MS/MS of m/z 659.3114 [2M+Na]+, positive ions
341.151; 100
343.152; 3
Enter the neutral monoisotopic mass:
318.1613
Which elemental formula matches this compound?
C14H26N2O4S
Elemental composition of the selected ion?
C28H52N4NaO8S2+
Instrument:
Bruker timsTOF Pro 2
Collision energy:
20/40/60 eV combined
CCS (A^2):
237.5
